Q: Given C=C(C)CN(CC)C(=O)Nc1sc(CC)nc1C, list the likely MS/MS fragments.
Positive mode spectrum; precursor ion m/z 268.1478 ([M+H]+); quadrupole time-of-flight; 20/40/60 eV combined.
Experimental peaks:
strong (>30%): 169.0434 [C7H9N2OS+]
medium (5-30%): 268.1485 [C13H22N3OS+] 154.0199 [C6H6N2OS+] 114.0013
weak (<5%): 141.0122 [C5H5N2OS+] 126.0252 [C5H6N2S+] 100.1126 [C6H14N+] 70.9957
CCS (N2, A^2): 163.6
